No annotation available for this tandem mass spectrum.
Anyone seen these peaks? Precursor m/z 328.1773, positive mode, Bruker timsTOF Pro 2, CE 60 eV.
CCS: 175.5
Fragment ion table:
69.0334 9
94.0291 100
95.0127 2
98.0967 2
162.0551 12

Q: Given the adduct [M+H]+, what is the neutral mass? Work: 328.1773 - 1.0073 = 327.1700 Da.
30 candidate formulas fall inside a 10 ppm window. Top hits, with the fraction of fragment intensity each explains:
C17H21N5O2 +1.5 ppm, 100%
C14H22FN5O3 -2.0 ppm, 100%
C15H26N3O3P -3.5 ppm, 100%
C12H22ClN9 +4.1 ppm, 100%
Explained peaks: C17H21N5O2 ties C12H22ClN9. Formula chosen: C17H21N5O2 (+1.5 ppm, RDBE 10).
Explaining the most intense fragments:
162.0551 C9H8NO2+, loss of C8H14N4
94.0291 C5H4NO+, loss of C12H18N4O
69.0334 C4H5O+, loss of C13H17N5O
So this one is 1-{[2-(furan-2-yl)-5-methyl-1,3-oxazol-4-yl]methyl}-3-[(1H-1,2,4-triazol-1-yl)methyl]piperidine, C17H21N5O2, with SMILES Cc1oc(-c2ccco2)nc1CN1CCCC(Cn2cncn2)C1.
